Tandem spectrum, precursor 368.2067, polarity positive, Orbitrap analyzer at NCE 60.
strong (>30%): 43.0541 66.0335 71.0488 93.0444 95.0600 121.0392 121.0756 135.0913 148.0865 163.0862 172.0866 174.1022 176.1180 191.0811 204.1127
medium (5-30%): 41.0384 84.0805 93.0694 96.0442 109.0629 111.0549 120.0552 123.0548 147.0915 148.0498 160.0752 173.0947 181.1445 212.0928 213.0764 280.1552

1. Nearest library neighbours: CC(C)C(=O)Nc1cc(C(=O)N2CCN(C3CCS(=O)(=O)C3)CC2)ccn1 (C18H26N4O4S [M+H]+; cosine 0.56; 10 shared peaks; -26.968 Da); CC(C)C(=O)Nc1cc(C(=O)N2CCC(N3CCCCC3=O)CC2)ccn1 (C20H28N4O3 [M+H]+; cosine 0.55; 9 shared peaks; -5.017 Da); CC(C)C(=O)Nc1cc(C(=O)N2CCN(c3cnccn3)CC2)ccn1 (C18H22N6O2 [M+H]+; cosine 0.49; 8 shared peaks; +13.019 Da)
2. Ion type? [M+H]+
3. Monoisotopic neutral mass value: 367.2008
4. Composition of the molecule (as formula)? C20H25N5O2
5. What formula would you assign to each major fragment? 191.0811 C10H11N2O2+; 176.1180 C10H14N3+; 172.0866 C10H10N3+; 148.0865 C8H10N3+; 121.0392 C6H5N2O+; 95.0600 C5H7N2+; 71.0488 C4H7O+; 43.0541 C3H7+
6. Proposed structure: CC(C)C(=O)Nc1cc(C(=O)Nc2cccnc2N2CCCCC2)ccn1
